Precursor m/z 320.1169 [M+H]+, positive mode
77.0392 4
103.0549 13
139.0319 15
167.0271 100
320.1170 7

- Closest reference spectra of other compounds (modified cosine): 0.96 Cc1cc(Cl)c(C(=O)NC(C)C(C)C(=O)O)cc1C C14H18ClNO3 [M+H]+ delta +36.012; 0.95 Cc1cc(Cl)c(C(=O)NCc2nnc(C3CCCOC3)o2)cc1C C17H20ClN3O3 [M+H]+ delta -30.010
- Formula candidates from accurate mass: C7H20ClFN7O2P (+2.4 ppm), C16H18ClN3O2 (+2.7 ppm), C8H22ClN5O4S (+4.8 ppm), C13H22ClN3O2S (-7.8 ppm); 55 CHNOPSFCl formulas within 10 ppm
- Molecular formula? C16H18ClN3O2
- In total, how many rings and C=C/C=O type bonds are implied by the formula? 9
- What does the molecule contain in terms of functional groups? amide; benzene ring; pyrrolidine; aryl chloride
- Predicted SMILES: Cc1noc(C2CCN(C(=O)c3cc(C)c(C)cc3Cl)C2)n1
- MS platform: Bruker timsTOF Pro 2
- Energy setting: stepped 20/40/60 eV
- CCS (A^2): 173.6
